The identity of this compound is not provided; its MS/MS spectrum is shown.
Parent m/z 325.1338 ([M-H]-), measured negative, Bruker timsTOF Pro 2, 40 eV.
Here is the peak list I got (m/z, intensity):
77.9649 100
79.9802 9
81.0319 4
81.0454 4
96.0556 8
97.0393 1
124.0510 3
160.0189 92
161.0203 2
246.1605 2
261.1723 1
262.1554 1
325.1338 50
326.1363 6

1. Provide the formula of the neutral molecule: C14H22N4O3S
2. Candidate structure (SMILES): Cn1ncc(C(=O)NC2CC2C2CCCCC2)c1S(N)(=O)=O
